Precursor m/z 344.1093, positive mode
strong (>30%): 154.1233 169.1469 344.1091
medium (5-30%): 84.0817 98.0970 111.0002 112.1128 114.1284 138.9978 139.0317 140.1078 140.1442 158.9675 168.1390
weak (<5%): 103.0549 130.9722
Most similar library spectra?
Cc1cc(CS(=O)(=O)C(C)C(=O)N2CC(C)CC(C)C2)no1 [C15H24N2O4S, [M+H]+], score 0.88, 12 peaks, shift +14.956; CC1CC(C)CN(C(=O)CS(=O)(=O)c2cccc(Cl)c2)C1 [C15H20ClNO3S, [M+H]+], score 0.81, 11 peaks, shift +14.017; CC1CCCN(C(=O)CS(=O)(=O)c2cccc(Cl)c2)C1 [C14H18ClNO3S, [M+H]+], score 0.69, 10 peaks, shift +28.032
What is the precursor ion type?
[M+H]+
Candidate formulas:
C16H22ClNO3S (+3.3 ppm), C14H19ClFN5S (-3.9 ppm), C10H20F2N5O2PS (-6.7 ppm), C11H16F3N3O6 (+8.5 ppm), C13H24Cl2FN3S (-9.3 ppm); 72 CHNOPSFCl formulas within 10 ppm
What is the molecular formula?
C16H22ClNO3S
Structurally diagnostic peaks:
84.0817 = tetrahydropyridinium (piperidine type)
How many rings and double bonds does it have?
6
Any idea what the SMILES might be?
CC1CC(C)CN(C(=O)C(C)S(=O)(=O)c2ccccc2Cl)C1
MS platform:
Bruker timsTOF Pro 2
CE:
20/40/60 eV combined
Collision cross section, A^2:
170.9
